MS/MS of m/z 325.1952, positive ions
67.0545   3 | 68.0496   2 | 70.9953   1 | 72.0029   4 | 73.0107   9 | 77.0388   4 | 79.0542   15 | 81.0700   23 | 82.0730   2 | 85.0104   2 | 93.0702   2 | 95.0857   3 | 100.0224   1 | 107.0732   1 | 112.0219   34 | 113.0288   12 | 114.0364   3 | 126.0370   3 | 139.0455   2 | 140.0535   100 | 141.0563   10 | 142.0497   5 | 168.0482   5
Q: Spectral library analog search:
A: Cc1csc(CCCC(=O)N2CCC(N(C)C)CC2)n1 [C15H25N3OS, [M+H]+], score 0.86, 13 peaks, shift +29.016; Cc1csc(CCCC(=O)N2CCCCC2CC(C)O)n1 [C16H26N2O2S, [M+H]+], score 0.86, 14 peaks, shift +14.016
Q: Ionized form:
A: [M+H]+
Q: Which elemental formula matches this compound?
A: C17H28N2O2S
Q: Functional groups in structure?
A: amide, alcohol, thiazole
Q: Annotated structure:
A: Cc1csc(CCCC(=O)NC(C(C)C)C2(CO)CCC2)n1
Q: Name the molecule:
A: N-{1-[1-(hydroxymethyl)cyclobutyl]-2-methylpropyl}-4-(4-methyl-1,3-thiazol-2-yl)butanamide
Q: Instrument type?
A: Bruker timsTOF Pro 2
Q: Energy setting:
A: 60 eV
Q: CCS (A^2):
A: 179.5
